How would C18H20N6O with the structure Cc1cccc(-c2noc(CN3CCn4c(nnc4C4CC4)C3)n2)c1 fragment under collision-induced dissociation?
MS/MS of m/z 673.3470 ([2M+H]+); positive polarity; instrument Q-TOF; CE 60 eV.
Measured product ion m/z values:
> 30 %: [149.108 177.114 [C9H13N4+] 337.178 [C18H21N6O+]]
5–30 %: [121.077 [C7H9N2+]]
≤ 5 %: [122.072 [C6H8N3+] 147.092 [C9H11N2+] 163.098 [C8H11N4+] 164.108]
